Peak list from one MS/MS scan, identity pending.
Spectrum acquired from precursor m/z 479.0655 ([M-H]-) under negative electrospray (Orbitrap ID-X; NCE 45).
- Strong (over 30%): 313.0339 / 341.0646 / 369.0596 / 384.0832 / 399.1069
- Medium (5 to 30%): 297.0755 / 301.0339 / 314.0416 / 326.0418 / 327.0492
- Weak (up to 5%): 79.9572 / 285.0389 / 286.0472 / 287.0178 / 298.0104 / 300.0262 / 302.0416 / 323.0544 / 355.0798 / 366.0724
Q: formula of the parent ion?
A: C21H19O11S-
Q: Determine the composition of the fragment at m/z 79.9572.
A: O3S-
Q: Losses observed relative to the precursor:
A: O3S (sulfur trioxide) to 399.1069
Q: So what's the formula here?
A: C21H20O11S
Q: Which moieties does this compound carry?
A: phenol, methoxy, sulfate ester, benzene ring
Q: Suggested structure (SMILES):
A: CC12CCCC(O1)c1c(c(OC)c3oc4ccc(OS(=O)(=O)O)c(OC)c4c(=O)c3c1O)O2
